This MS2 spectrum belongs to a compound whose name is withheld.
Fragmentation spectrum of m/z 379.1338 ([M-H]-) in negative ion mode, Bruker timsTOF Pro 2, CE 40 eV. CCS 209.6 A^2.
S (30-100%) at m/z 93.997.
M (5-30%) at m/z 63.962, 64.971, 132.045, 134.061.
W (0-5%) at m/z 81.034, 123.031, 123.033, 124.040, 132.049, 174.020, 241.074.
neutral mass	380.1406
precursor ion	C18H23N2O5S-
formula	C18H24N2O5S
rdbe	8
groups	amide, sulfonamide, benzene ring, furan
smiles	c1(S(=O)(=O)NC)cc(C(=O)NCc2ccc(OCCC)cc2C)c(C)o1
